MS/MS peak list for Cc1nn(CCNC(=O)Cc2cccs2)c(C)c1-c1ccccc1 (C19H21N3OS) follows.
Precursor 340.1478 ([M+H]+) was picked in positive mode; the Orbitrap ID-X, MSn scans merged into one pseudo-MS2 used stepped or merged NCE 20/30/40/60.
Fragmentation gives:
97.0105;1.00
168.0478;0.94
340.1478;0.32
173.1074;0.20
53.0386;0.08
44.0494;0.07
117.0573;0.04
44.9794;0.03
216.1497;0.02
199.1230;0.02
